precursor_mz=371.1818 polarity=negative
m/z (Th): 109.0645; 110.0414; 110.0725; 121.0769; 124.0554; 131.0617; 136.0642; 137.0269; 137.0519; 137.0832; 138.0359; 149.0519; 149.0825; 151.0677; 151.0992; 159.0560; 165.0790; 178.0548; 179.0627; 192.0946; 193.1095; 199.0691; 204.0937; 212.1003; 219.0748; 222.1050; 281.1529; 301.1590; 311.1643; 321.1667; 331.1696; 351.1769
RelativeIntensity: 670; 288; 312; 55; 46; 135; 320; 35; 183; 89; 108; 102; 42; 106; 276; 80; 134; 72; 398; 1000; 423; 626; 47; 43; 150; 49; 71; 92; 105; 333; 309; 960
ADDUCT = [M-H]-
CANDIDATE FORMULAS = C16H23F3N6O (+1.4 ppm), C14H28F3N4O2P (-3.0 ppm), C19H22F2N6 (+4.5 ppm); 70 CHNOPSFCl formulas within 10 ppm
FORMULA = C16H23F3N6O
SMILES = C(F)(F)(F)Cn1nc(C)c(C2COCCN2Cc2n[nH]c(CC)n2)c1C
INSTRUMENT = Bruker timsTOF Pro 2
COLLISION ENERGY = 40 eV
CCS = 186.1
